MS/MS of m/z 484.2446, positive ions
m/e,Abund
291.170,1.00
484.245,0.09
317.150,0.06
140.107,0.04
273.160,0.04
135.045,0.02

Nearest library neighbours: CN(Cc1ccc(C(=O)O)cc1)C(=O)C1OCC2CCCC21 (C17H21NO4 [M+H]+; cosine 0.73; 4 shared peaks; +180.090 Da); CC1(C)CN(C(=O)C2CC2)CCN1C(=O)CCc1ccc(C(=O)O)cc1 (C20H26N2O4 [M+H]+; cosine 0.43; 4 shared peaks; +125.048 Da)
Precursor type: [M+H]+
Formula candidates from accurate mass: C26H33N3O6 (+0.8 ppm), C18H37F4N3O5S (-3.5 ppm), C17H38N7O5PS (-4.0 ppm); 86 CHNOPSFCl formulas within 5 ppm
What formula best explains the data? C26H33N3O6
Parent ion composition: C26H34N3O6+
SMILES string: CCOC(=O)c1c(C)[nH]c(C(=O)N2CCC(C(C)C(=O)NCc3ccc4c(c3)OCO4)CC2)c1C
Instrument: Orbitrap ID-X
Energy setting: NCE 15
